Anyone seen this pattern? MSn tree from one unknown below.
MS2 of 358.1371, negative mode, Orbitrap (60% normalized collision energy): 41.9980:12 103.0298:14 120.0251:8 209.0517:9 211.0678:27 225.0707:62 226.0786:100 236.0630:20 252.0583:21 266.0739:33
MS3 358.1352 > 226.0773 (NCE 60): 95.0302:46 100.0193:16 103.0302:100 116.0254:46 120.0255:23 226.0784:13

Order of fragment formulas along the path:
C22H17FN3O- -(C9H8O)-> C13H9FN3-
1. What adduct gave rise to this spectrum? [M-H]-
2. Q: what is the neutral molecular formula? C22H18FN3O
3. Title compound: N-[2-(4-fluorophenyl)imidazo[1,2-a]pyridin-3-yl]-3-phenylpropanamide
4. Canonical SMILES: O=C(CCc1ccccc1)Nc1c(-c2ccc(F)cc2)nc2ccccn12
